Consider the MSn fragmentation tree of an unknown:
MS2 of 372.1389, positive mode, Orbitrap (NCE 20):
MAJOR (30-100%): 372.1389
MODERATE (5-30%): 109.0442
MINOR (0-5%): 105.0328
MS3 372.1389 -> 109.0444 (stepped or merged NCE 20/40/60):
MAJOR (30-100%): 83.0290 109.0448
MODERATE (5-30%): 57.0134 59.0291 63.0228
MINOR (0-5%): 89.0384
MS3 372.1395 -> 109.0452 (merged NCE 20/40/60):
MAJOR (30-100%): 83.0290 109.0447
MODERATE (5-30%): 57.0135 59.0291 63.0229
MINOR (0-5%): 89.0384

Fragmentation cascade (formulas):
C24H19FNO2+ -(C17H13NO2)-> C7H6F+
C24H19FNO2+ -(C17H13NO2)-> C7H6F+
Precursor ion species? [M+H]+
State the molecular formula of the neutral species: C24H18FNO2
Canonical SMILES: Cc1ccc2c(c1)c(=O)c(C(=O)c1ccccc1)cn2Cc1ccccc1F
